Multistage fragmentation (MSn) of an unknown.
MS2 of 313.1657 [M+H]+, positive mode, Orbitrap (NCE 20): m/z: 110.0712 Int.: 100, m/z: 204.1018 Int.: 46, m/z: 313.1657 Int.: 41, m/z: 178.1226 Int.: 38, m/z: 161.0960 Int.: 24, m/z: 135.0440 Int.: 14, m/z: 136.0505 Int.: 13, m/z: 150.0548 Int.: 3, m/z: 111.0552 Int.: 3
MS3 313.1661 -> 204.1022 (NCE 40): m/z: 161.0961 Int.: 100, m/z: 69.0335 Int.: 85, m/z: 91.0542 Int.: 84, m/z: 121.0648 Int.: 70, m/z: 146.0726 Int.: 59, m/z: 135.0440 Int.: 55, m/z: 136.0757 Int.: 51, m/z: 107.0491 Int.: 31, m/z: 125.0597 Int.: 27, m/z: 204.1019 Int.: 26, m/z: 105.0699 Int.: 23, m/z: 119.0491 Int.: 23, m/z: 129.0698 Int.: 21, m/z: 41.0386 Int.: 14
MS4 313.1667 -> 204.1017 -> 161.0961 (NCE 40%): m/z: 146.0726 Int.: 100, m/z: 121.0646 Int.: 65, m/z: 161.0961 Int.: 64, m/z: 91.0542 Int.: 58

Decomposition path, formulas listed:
C17H21N4O2+ -(C5H7N3)-> C12H14NO2+ -(CHNO)-> C11H13O+
Question: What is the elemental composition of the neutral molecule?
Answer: C17H20N4O2
Question: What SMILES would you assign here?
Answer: COc1ccc(C2CCCN2C(=O)Nc2ccnc(C)n2)cc1
